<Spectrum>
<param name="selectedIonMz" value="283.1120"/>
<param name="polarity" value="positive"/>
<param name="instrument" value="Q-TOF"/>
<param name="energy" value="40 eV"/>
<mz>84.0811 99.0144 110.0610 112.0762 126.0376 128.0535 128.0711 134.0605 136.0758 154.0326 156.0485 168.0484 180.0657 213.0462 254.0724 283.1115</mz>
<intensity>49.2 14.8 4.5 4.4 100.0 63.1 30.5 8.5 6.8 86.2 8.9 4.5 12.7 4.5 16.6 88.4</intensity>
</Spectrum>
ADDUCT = [M+H]+
NEUTRAL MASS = 282.1038
PRECURSOR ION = C13H19N2O3S+
FRAGMENTS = 154.0326 C7H8NOS+; 128.0535 C6H10NS+; 126.0376 C6H8NS+
DIAGNOSTIC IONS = 84.0811 = tetrahydropyridinium (piperidine type)
FORMULA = C13H18N2O3S
RDBE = 6
GROUPS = carboxylic acid; amide; piperidine; thiazole
SMILES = CCCc1ncc(C(=O)N2CCCC(C(=O)O)C2)s1
NAME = 1-(2-propyl-1,3-thiazole-5-carbonyl)piperidine-3-carboxylic acid
